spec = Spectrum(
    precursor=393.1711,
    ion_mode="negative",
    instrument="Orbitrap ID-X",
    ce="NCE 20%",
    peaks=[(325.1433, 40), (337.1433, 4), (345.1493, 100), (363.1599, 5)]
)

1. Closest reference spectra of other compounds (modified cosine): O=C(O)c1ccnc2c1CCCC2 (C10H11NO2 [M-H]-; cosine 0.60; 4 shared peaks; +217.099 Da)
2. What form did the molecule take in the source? [M-H]-
3. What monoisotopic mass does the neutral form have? 394.1792
4. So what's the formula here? C21H27FO6
5. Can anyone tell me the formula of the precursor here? C21H26FO6-
6. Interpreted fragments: 363.1599 C20H24FO5-, 345.1493 C20H22FO4-, 337.1433 C21H21O4-, 325.1433 C20H21O4-
7. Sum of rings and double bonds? 8
8. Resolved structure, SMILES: C1C2C3CCC4=CC(=O)C=CC4(C)C3(F)C(O)CC2(C)C(O)(C(=O)CO)C1O
9. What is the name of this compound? triamcinolone
